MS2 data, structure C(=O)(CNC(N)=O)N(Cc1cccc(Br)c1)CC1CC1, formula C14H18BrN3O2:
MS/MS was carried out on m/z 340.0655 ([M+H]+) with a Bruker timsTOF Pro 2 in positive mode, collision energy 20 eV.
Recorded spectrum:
| m/z | rel. int. |
|---|---|
| 86.099 | 7 |
| 89.041 | 6 |
| 168.965 | 22 |
| 197.993 | 9 |
| 240.037 | 42 |
| 240.045 | 6 |
| 241.036 | 7 |
| 243.016 | 18 |
| 255.016 | 4 |
| 297.060 | 100 |
| 323.037 | 24 |
| 340.065 | 5 |
